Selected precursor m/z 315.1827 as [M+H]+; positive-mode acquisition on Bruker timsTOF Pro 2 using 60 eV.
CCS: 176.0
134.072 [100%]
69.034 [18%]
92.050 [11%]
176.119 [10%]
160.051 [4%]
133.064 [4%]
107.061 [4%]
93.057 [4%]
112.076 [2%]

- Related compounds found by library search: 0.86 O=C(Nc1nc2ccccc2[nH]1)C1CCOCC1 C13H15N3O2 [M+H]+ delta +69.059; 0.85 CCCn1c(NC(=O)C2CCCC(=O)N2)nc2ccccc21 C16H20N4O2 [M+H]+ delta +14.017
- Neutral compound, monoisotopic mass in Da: 314.1743
- Neutral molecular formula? C17H22N4O2
- Top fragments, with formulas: 176.119 C10H14N3+, 160.051 C8H6N3O+, 134.072 C7H8N3+, 92.050 C6H6N+, 69.034 C4H5O+
- Annotation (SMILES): CCCn1c(NC(=O)C2CC(C)CC(=O)N2)nc2ccccc21
- Compound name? (2S,4S)-4-methyl-6-oxo-N-(1-propyl-1H-1,3-benzodiazol-2-yl)piperidine-2-carboxamide
